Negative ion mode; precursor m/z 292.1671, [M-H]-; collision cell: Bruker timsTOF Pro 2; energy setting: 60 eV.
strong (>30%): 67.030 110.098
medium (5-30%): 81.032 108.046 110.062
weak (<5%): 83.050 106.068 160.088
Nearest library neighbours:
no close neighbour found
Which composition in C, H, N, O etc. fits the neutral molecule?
C15H23N3O3
Tentative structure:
C1CCC(NC(=O)c2ccnn2C(CC)CC)(C(=O)O)C1
